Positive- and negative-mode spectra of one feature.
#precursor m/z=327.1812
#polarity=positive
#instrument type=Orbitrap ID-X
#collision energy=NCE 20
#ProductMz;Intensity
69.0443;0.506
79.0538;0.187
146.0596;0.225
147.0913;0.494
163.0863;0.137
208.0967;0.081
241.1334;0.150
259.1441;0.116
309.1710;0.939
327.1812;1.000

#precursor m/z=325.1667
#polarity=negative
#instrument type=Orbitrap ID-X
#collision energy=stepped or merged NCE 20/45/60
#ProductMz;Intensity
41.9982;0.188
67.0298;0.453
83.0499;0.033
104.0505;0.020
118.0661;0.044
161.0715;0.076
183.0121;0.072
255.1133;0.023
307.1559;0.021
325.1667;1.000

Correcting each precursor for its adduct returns 326.1739 from 327.1812 as [M+H]+, 326.1740 from 325.1667 as [M-H]-.
1. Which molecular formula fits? C18H22N4O2
2. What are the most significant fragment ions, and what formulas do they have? from the [M-H]- precursor, 161.0715 C9H9N2O-; 118.0661 C8H8N-; 83.0499 C5H7O-; 67.0298 C3H3N2-; 41.9982 CNO-
3. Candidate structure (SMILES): O=C(NC1CC(Cn2cccn2)CC1O)c1ccnc2c1CCC2
